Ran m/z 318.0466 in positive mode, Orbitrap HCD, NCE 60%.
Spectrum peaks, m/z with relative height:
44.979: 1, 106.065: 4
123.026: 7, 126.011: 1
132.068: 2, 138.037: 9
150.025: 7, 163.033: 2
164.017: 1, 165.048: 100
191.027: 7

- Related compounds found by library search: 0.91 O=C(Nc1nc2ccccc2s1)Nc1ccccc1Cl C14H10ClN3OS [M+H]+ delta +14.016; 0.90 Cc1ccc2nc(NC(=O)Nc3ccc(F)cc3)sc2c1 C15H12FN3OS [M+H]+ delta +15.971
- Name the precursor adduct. [M+H]+
- Uncharged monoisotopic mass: 317.0390
- Formulas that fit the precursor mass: C15H12ClN3OS (+1.1 ppm), C14H12N3O2PS (+1.7 ppm), C7H7F4N5O5 (+3.1 ppm), C12H10ClF6N (-4.0 ppm); 34 CHNOPSFCl formulas within 5 ppm
- Formula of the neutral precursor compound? C15H12ClN3OS
- Proposed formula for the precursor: C15H13ClN3OS+
- Main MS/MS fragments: 191.027 C9H7N2OS+; 165.048 C8H9N2S+; 150.025 C7H6N2S+
- Give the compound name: N-(4-chlorophenyl)-N'-(4-methyl-1,3-benzothiazol-2-yl)urea
- Canonical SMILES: c1cc(NC(=O)Nc2nc3c(C)cccc3s2)ccc1Cl
